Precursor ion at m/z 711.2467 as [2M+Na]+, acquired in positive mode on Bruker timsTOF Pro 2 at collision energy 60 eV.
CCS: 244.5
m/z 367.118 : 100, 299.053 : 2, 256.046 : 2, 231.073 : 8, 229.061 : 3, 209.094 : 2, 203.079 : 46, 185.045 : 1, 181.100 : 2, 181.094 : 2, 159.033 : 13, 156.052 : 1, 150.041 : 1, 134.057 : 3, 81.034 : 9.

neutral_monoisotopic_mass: 344.1285. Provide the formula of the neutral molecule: C17H17FN4O3. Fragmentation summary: 367.118 C17H17FN4NaO3+; 203.079 C9H12N2NaO2+; 159.033 C7H5FN2Na+; 134.057 C6H9NNaO+. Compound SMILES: c1cc(-c2noc(C(C)NC(=O)N(C)Cc3ccco3)n2)ccc1F. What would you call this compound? 1-{1-[3-(4-fluorophenyl)-1,2,4-oxadiazol-5-yl]ethyl}-3-[(furan-2-yl)methyl]-3-methylurea.
